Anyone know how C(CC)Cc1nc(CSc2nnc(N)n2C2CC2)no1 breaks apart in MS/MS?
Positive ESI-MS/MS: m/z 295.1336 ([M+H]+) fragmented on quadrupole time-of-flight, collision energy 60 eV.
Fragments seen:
**TALL (> 30 %)** 99.002; 116.016; 123.067; 141.023
**MEDIUM (5–30 %)** 73.994; 78.035; 81.046; 84.986; 85.051; 97.051; 98.059; 102.012; 109.052; 111.067; 113.017; 122.059; 127.008; 128.016; 129.024; 155.039
Ion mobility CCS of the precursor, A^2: 169.4
